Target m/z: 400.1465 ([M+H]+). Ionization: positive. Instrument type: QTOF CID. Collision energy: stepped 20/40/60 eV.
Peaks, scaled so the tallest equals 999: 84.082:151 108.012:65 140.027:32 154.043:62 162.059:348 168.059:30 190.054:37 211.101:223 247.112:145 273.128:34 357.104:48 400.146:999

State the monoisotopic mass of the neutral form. 399.1383
Candidate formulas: C18H23ClF5NO (+1.0 ppm), C18H26ClN3O3S (+2.2 ppm), C10H21F4N5O7 (+3.8 ppm), C22H17F4N3 (+8.4 ppm); 133 CHNOPSFCl formulas within 10 ppm
Determine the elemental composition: C18H26ClN3O3S
Fragment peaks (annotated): 211.101 C11H16ClN2+, 162.059 C6H12NO2S+, 84.082 C5H10N+
What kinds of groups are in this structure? amide, aniline nitrogen, sulfonamide, benzene ring, piperidine, aryl chloride
Top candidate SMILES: N1(c2ccccc2Cl)CCCN(C(=O)C2CCN(S(C)(=O)=O)CC2)CC1
